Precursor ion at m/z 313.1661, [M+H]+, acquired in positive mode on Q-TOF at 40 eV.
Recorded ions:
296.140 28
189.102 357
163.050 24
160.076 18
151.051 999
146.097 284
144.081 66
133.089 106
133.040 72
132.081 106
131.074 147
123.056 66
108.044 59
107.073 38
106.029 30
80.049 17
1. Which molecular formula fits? C17H20N4O2
2. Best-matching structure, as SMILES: Cc1cccc(C2CCCN2C(=O)c2cc(C(N)=O)cn2C)n1
3. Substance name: 1-methyl-5-[2-(6-methylpyridin-2-yl)pyrrolidine-1-carbonyl]-1H-pyrrole-3-carboxamide
